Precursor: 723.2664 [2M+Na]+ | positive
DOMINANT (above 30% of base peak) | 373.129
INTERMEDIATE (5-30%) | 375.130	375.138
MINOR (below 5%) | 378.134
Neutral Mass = 350.1379
Formula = C19H18N4O3
Instrument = Bruker timsTOF Pro 2
Collision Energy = 20 eV
